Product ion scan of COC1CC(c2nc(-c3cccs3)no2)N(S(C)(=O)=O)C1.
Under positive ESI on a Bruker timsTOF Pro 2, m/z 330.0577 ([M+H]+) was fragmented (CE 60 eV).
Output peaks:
m/z = 68.0499 78.9854 82.0662 84.0448 96.9988 100.0759 124.0095 146.0277
I(rel) = 100 10 10 4 15 19 22 10
label = [C4H6N+] [CH3O2S+] [C5H8N+] [C4H6NO+] - [C5H10NO+] [C5H4N2S+] [C5H8NO2S+]
Collision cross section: 245.2
